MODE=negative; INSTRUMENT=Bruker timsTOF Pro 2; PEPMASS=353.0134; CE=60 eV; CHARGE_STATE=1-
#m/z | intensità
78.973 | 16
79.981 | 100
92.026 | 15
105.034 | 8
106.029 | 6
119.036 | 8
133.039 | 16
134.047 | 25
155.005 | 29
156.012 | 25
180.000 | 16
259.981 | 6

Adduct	[M-H]-
Neutral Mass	354.0205
Formula	C11H10N6O4S2
Groups	aniline nitrogen; sulfonamide; benzene ring; pyrimidine
Smiles	NS(=O)(=O)c1cccc(S(=O)(=O)Nc2nc3ncccn3n2)c1
